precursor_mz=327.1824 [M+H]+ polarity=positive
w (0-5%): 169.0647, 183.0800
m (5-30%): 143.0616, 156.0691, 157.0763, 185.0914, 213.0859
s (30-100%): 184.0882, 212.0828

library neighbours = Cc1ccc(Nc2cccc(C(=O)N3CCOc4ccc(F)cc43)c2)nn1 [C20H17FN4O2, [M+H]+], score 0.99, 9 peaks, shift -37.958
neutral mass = 326.1743
candidate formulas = C18H22N4O2 (+2.6 ppm), C12H24F2N4O4 (-4.4 ppm), C15H26ClF3N2 (+4.5 ppm), C13H23ClN8 (+5.2 ppm), C12H27ClN4O4 (+9.3 ppm); 33 CHNOPSFCl formulas within 10 ppm
formula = C18H22N4O2
fragments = 212.0828 C12H10N3O+; 184.0882 C11H10N3+; 183.0800 C13H11O+; 157.0763 C10H9N2+; 156.0691 C10H8N2+; 143.0616 C9H7N2+
smiles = N(c1cccc(C(=O)NCC(O)C2CCC2)c1)c1ccc(C)nn1
instrument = Bruker timsTOF Pro 2
collision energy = 40 eV
ccs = 192.8
